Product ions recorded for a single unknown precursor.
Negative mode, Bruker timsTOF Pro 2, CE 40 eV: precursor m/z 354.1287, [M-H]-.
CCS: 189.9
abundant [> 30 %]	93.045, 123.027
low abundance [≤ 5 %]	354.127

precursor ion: C19H20N3O2S-
formula: C19H21N3O2S
smiles: O=C(Nc1ccccn1)C1CCN(C(=O)c2sccc2C2CC2)CC1
